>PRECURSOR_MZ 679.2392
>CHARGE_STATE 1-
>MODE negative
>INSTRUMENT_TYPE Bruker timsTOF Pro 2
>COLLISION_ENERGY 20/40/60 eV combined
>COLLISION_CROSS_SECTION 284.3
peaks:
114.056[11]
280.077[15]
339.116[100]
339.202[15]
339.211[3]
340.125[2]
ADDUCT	[2M-H]-
FORMULA	C16H18F2N2O4
FRAGMENTS	339.116 C16H17F2N2O4-, 114.056 C5H8NO2-
SMILES	O=C(CC(NC(C)=O)c1ccc(F)cc1F)N1CCC(C(=O)O)C1
